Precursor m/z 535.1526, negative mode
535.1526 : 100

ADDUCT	[M+Cl]-
FORMULA	C25H31F3O5S
RDBE	9
INSTRUMENT	Orbitrap ID-X
COLLISION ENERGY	NCE 20/30/60 merged
